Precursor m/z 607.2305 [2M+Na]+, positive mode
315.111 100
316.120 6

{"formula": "C18H16N2O2", "instrument": "Bruker timsTOF Pro 2", "collision_energy": "20 eV", "ccs": "238.2"}
